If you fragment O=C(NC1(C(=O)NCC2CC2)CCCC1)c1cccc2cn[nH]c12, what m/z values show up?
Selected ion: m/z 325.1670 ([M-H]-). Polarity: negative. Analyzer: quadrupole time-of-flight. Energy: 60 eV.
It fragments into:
90.0352 <27> <C6H4N->, 115.0302 <161> <C7H3N2->, 117.0462 <999> <C7H5N2->, 128.0713 <105>, 142.0414 <520> <C8H4N3->, 160.0508 <36> <C8H6N3O->
CCS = 179.7
